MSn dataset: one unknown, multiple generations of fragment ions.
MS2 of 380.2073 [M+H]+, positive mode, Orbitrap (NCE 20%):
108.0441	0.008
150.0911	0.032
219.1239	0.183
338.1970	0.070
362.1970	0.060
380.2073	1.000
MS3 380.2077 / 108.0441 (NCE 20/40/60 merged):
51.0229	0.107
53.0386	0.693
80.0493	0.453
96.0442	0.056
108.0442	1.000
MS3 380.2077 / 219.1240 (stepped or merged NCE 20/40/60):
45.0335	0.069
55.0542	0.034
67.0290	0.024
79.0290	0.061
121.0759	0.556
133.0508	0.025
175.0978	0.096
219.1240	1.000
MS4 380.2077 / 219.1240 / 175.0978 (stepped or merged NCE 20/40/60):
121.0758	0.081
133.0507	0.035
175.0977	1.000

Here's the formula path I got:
C21H26N5O2+, minus C10H11NO gives C11H15N4O+, minus C2H4O gives C9H11N4+
{"formula": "C21H25N5O2", "smiles": "CC(=O)c1ccc(N2CCN(C(=O)c3cc(N4CCCC4)ncn3)CC2)cc1"}
